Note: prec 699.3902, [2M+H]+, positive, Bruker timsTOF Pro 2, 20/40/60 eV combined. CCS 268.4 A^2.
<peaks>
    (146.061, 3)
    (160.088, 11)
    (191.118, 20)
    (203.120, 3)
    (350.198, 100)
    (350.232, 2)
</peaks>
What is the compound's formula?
C20H23N5O
Can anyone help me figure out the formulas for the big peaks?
350.198 C20H24N5O+, 191.118 C11H15N2O+, 160.088 C9H10N3+, 146.061 C9H8NO+
Give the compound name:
2-({[(2R,3S)-1-ethyl-5-oxo-2-(pyridin-3-yl)pyrrolidin-3-yl]methyl}amino)-4,6-dimethylpyridine-3-carbonitrile
Predicted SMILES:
CCN1C(=O)CC(CNc2nc(C)cc(C)c2C#N)C1c1cccnc1
